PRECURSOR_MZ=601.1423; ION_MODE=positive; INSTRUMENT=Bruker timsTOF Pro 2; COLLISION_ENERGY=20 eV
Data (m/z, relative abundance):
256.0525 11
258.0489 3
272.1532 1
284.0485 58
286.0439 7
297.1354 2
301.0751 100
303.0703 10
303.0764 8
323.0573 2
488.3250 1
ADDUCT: [2M+H]+
FORMULA: C13H14ClFN2O3
PRECURSOR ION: C26H29Cl2F2N4O6+
FRAGMENTS: 301.0751 C13H15ClFN2O3+, 284.0485 C13H12ClFNO3+
SMILES: COC1CC(C(N)=O)N(C(=O)c2cc(F)cc(Cl)c2)C1
NAME: (2S,4S)-1-(3-chloro-5-fluorobenzoyl)-4-methoxypyrrolidine-2-carboxamide
